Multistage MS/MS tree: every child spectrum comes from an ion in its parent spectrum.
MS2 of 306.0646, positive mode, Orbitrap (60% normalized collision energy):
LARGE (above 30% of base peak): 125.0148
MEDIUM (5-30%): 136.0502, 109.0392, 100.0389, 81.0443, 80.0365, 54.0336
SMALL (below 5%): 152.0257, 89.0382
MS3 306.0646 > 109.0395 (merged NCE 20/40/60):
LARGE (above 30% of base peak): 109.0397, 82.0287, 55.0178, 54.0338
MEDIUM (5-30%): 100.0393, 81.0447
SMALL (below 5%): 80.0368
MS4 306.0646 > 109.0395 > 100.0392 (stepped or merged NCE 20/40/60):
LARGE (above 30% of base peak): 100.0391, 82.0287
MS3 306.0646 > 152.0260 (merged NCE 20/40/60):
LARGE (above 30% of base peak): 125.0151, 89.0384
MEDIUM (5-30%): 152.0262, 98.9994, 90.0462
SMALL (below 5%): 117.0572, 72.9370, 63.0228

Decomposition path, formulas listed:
C14H13ClN3O3+ -(C9H8ClNO2)-> C5H5N2O+
C14H13ClN3O3+ -(C6H6N2O3)-> C8H7ClN+
{"adduct": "[M+H]+", "formula": "C14H12ClN3O3", "smiles": "O=C(O)CN(Cc1ccc(Cl)cc1)C(=O)c1ccnnc1"}
